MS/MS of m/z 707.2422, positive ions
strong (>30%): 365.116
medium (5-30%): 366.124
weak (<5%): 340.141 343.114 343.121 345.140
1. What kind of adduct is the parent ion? [2M+Na]+
2. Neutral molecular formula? C16H18N6OS
3. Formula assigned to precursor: C32H36N12NaO2S2+
4. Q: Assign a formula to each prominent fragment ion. 365.116 C16H18N6NaOS+
5. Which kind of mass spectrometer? Bruker timsTOF Pro 2
6. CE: 20 eV
7. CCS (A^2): 254.8
